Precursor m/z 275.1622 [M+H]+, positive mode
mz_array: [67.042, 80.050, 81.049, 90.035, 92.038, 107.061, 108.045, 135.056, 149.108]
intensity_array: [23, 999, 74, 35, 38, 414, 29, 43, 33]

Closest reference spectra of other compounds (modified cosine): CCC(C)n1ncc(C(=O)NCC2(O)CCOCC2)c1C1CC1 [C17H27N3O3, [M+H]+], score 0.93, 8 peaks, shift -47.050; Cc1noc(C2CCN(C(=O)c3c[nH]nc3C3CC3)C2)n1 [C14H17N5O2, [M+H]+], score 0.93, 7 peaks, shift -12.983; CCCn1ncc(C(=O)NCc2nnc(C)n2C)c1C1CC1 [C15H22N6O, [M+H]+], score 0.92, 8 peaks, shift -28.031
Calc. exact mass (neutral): 274.1542
Neutral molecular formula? C13H18N6O
Fragment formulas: 135.056 C7H7N2O+; 107.061 C6H7N2+; 90.035 C6H4N+
Proposed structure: CCCn1ncc(C(=O)Nc2nncn2C)c1C1CC1
MS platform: Bruker timsTOF Pro 2
Collision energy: 60 eV
CCS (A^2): 167.9
